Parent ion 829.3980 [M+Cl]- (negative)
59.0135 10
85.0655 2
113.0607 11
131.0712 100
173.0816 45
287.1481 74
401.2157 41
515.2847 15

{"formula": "C38H66O17", "fragments": "401.2157 C20H33O8-, 173.0816 C8H13O4-, 131.0712 C6H11O3-", "diagnostic_ions": "59.0135 = acetate or sugar cross-ring ion", "class": "Organic acids and derivatives > Carboxylic acids and derivatives > Hexacarboxylic acids and derivatives", "smiles": "CCC(C)C(OC(C)=O)C(=O)OC(C(=O)OC(C(=O)OC(C(=O)OC(C(=O)OCC(O)C(O)C(O)C(O)CO)C(C)CC)C(C)CC)C(C)CC)C(C)CC", "instrument": "Orbitrap ID-X", "collision_energy": "NCE 20/30/60 merged"}
